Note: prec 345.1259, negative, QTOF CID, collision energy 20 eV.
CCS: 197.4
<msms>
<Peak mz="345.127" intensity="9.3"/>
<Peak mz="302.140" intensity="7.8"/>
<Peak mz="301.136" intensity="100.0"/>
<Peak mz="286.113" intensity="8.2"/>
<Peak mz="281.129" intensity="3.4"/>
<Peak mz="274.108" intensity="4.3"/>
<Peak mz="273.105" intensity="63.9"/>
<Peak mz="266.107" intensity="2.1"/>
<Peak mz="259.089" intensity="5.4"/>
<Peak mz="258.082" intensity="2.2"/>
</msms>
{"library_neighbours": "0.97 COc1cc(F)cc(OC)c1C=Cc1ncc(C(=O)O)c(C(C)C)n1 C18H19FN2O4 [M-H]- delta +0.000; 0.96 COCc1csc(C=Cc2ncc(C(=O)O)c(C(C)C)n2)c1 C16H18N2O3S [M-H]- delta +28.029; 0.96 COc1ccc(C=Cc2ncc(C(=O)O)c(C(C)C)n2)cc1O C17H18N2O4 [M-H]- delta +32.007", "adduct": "[M-H]-", "neutral_mass": "346.1329", "formula": "C18H19FN2O4", "precursor_ion": "C18H18FN2O4-", "fragments": "301.136 C17H18FN2O2-; 286.113 C16H15FN2O2-; 281.129 C17H17N2O2-; 273.105 C15H14FN2O2-; 259.089 C14H12FN2O2-", "groups": "carboxylic acid; methoxy; benzene ring; pyrimidine; aryl fluoride", "smiles": "COc1cc(F)c(C=Cc2ncc(C(=O)O)c(C(C)C)n2)cc1OC"}
